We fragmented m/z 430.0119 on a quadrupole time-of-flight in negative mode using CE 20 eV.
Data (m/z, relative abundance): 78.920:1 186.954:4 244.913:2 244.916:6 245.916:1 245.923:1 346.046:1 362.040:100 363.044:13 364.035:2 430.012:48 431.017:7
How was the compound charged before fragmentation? [M-H]-
Theoretical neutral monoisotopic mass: 431.0202
Formula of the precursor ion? C17H18BrFNO4S-
Annotate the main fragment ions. 186.954 C7H5BrF-
Q: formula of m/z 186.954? C7H5BrF-
What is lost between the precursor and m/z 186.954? C10H13NO4S
Anyone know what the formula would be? C17H19BrFNO4S
From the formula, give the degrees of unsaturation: 8
What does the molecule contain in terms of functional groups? methoxy; sulfonamide; benzene ring; aryl fluoride; aryl bromide
Give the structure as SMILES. COc1ccc(OC)c(C(C)NS(=O)(=O)Cc2ccc(Br)cc2F)c1
